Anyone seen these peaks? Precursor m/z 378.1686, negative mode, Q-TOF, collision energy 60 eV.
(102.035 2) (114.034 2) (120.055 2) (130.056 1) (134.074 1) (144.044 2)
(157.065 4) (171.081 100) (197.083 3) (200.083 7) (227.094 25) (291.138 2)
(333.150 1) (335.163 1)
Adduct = [M-H]-
Formula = C19H21N7O2
Smiles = CCc1nc(-c2ccc(C(=O)N3CCc4c(cnn4C)C3C(N)=O)cc2)n[nH]1
